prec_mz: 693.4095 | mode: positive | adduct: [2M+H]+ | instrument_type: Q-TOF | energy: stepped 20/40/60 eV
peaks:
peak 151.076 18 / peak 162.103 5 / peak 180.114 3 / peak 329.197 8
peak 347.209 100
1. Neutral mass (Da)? 346.2005
2. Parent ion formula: C36H53N8O6+
3. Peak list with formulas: 347.209 C18H27N4O3+; 329.197 C18H25N4O2+; 162.103 C9H12N3+; 151.076 C9H11O2+
4. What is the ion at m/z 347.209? C18H27N4O3+
5. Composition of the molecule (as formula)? C18H26N4O3
6. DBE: 8
7. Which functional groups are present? amide; alcohol; furan
8. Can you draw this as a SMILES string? Cc1oc(C(C)C)cc1C(=O)NCC1CC(c2nncn2C)CC1O
